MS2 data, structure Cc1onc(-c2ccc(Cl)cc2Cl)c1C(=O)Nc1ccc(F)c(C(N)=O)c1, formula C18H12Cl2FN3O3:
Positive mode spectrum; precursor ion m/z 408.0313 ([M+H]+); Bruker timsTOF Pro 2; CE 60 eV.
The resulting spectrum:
183.972:100 211.967:44 164.015:21[C8H3FNO2+] 156.961:21 108.025:16[C6H3FN+] 149.003:8[C8H2FO2+] 147.996:8 112.056:4[C6H7FN+] 136.020:4[C7H3FNO+] 144.961:3[C6H3Cl2+] 110.040:2[C6H5FN+]
Ion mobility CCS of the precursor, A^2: 193.6
